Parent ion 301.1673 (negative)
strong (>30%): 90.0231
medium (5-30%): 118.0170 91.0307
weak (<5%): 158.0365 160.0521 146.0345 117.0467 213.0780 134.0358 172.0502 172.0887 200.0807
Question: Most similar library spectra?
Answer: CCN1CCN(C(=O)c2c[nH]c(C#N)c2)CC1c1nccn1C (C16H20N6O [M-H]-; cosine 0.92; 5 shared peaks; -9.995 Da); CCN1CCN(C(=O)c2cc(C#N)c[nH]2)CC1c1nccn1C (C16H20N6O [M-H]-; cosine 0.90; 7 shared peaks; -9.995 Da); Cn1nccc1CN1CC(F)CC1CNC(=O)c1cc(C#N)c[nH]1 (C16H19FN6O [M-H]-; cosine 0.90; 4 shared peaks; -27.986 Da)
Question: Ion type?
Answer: [M-H]-
Question: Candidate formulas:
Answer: C16H22N4O2 (+1.0 ppm), C9H22N10S (-1.3 ppm), C11H23ClN8 (+3.8 ppm); 17 CHNOPSFCl formulas within 10 ppm
Question: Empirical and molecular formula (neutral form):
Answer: C16H22N4O2
Question: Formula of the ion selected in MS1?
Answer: C16H21N4O2-
Question: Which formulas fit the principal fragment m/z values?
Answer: 160.0521 C8H6N3O-, 158.0365 C8H4N3O-, 118.0170 C6H2N2O-, 91.0307 C5H3N2-, 90.0231 C5H2N2-
Question: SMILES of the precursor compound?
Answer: O1CCN(C)CC1CN(CC1CC1)C(=O)c1c[nH]c(C#N)c1
Question: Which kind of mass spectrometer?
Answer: Bruker timsTOF Pro 2
Question: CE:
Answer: 60 eV
Question: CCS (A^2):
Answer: 179.6
